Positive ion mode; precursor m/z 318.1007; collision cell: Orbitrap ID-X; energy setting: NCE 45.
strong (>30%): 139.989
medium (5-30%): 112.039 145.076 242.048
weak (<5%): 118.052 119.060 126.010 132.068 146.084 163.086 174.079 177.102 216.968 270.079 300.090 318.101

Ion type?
[M+H]+
Which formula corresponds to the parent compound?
C16H16ClN3O2
Structure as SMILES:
O=C(Nc1ccccc1N1CCOCC1)c1cccnc1Cl
